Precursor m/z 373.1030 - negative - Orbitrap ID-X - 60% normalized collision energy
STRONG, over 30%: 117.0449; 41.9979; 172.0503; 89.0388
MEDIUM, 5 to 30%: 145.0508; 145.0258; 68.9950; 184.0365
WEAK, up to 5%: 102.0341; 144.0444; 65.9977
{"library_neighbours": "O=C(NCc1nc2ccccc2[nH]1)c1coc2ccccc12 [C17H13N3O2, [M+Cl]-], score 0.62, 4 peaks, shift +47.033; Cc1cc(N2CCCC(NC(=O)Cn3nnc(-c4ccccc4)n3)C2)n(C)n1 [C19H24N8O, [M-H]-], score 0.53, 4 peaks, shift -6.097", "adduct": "[M-H]-", "candidate_formulas": "C17H13F3N6O (0.0 ppm), C17H24FO4PS (-3.8 ppm), C13H22Cl2F2N4O2 (+4.0 ppm); 69 CHNOPSFCl formulas within 5 ppm", "formula": "C17H13F3N6O", "fragments": "41.9979 CNO-", "diagnostic_ions": "41.9979 = cyanate", "class": "Azoles / Tetrazoles", "smiles": "O=C(Cn1nnc(-c2ccccc2)n1)NN=Cc1ccccc1C(F)(F)F"}
